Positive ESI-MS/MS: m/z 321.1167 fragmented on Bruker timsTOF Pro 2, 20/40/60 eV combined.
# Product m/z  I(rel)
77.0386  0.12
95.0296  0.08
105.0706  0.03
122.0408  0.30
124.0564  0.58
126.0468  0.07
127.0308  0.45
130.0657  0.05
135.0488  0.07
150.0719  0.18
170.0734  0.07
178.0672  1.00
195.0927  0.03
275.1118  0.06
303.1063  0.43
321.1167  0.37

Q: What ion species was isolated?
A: [M+H]+
Q: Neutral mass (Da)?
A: 320.1085
Q: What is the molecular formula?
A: C15H14F2N4O2
Q: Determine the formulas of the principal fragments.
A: 303.1063 C15H13F2N4O+, 275.1118 C14H13F2N4+, 130.0657 C9H8N+, 95.0296 C6H4F+, 77.0386 C6H5+
Q: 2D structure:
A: Cc1[nH]nc(C(=O)NC2CCN(c3ccccc3F)C2=O)c1F
